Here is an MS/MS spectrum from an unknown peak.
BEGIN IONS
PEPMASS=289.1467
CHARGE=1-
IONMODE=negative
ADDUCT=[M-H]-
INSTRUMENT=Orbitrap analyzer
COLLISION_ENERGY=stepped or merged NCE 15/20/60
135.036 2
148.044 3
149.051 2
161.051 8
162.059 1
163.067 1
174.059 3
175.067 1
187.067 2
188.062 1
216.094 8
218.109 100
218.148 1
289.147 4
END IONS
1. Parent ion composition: C15H18FN4O-
2. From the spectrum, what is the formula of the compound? C15H19FN4O
3. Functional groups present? urea; benzene ring; piperidine; imidazole; aryl fluoride
4. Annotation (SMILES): CCNC(=O)N1CCC(c2nc3c(F)cccc3[nH]2)CC1
